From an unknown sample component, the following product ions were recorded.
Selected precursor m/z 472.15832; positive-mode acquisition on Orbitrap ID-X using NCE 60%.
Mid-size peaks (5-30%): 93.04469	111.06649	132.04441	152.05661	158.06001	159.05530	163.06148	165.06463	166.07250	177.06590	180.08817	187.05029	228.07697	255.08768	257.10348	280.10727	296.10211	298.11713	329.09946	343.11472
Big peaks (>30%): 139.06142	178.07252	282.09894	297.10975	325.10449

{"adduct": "[M+H]+", "formula": "C20H21N7O7", "smiles": "Nc1nc(=O)c2c([nH]1)NCC1CN(c3ccc(C(=O)NC(CCC(=O)O)C(=O)O)cc3)C(=O)N21"}
